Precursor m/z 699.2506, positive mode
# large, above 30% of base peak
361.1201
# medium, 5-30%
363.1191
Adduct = [2M+Na]+
Neutral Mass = 338.1300
Formula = C16H22N2O4S
Instrument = Bruker timsTOF Pro 2
Collision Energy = 20/40/60 eV combined
Ccs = 249.1
